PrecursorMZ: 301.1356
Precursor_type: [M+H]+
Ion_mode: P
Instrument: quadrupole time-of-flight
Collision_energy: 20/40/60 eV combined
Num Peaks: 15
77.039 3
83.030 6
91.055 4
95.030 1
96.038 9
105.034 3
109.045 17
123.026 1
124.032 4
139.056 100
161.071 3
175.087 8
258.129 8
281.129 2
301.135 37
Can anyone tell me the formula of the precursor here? C17H18FN2O2+
Major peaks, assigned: 139.056 C8H8FO+; 109.045 C7H6F+; 96.038 C6H5F+
Do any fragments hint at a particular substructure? 109.045 = fluorobenzyl
Identify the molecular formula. C17H17FN2O2
Tentative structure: COc1cccc(CNc2ccc3c(c2)C(=O)NCC3)c1F
